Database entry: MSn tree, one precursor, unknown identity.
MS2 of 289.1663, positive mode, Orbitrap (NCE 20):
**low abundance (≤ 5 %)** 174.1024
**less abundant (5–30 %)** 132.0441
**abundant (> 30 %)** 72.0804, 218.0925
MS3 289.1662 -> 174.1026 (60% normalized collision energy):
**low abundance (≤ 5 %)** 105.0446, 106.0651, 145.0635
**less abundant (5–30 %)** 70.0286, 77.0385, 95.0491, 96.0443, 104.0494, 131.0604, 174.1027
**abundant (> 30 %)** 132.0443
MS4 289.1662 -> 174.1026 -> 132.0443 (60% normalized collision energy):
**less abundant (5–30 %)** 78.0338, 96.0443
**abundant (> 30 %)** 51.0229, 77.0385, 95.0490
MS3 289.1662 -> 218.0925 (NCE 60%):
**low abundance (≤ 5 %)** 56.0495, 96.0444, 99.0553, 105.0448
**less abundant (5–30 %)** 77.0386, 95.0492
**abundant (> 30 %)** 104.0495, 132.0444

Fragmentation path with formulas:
C15H21N4O2+ -(C5H9NO2)-> C10H12N3+
C15H21N4O2+ -(C4H9N)-> C11H12N3O2+
ADDUCT: [M+H]+
FORMULA: C15H20N4O2
SMILES: c1(CN2CCNC2=O)ccccc1NC(=O)N1CCCC1
